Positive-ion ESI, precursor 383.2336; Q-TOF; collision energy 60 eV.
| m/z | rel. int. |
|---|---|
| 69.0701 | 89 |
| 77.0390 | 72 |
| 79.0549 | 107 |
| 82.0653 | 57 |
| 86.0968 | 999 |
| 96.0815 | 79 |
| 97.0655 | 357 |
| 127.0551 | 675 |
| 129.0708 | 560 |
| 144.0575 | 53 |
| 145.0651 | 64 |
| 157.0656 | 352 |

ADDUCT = [M+H]+
FRAGMENTS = 157.0656 C11H9O+; 129.0708 C10H9+; 127.0551 C10H7+; 97.0655 C6H9O+; 86.0968 C5H12N+
FORMULA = C23H30N2O3
RDBE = 10
SMILES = O=C(COc1ccc2ccccc2c1)NCC1(N2CCCCC2)CCOCC1
